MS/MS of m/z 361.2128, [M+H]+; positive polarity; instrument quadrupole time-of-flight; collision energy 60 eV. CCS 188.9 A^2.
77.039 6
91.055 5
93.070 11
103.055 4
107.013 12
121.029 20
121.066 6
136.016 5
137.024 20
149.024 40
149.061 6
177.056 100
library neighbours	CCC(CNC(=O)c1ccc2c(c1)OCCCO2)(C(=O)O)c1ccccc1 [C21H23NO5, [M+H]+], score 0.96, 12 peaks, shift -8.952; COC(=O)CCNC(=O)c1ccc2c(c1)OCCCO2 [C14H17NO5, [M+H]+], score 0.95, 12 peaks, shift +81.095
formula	C20H28N2O4
fragments	177.056 C10H9O3+, 149.024 C8H5O3+, 121.029 C7H5O2+
smiles	O=C(c1ccc2c(c1)OCCCO2)N1CCCC(CN2CCOCC2)C1
